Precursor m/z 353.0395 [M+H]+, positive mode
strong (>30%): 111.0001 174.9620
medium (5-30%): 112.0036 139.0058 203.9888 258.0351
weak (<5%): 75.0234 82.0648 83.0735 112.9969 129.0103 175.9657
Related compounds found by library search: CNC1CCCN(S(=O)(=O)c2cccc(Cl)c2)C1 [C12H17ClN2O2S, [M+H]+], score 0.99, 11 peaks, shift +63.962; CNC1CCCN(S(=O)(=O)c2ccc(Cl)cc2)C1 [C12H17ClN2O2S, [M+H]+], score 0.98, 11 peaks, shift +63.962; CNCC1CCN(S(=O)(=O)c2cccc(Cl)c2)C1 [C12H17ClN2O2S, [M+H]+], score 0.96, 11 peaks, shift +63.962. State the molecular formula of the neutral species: C12H17ClN2O4S2. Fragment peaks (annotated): 258.0351 C11H13ClNO2S+; 203.9888 C7H7ClNO2S+; 174.9620 C6H4ClO2S+; 111.0001 C6H4Cl+. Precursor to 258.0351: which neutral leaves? CH5NO2S. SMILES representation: CS(=O)(=O)NC1CCCN(S(=O)(=O)c2cccc(Cl)c2)C1. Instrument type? Bruker timsTOF Pro 2. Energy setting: 40 eV. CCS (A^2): 180.5.
